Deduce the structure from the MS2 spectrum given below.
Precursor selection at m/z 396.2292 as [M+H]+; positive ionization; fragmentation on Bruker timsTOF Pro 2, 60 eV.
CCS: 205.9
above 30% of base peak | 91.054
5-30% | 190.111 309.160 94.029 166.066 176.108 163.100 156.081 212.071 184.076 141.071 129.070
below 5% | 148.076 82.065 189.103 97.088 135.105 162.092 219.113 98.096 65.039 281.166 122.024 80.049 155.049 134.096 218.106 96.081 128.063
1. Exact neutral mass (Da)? 395.2209
2. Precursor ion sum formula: C23H30N3O3+
3. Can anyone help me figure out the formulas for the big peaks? 309.160 C19H21N2O2+; 190.111 C11H14N2O+; 176.108 C11H14NO+; 166.066 C12H8N+; 163.100 C10H13NO+; 156.081 C11H10N+; 94.029 C5H4NO+; 91.054 C7H7+
4. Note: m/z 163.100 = C10H13NO+
5. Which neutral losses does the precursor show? C4H9NO (morpholine) to 309.160
6. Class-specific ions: 91.054 = benzyl/tropylium
7. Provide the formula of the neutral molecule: C23H29N3O3
8. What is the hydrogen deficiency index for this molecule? 11
9. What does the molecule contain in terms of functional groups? amide; tertiary amine; benzene ring; pyridine; piperidine; morpholine
10. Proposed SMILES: O=C(c1ccnc(OCc2ccccc2)c1)N1CCCCC1CN1CCOCC1
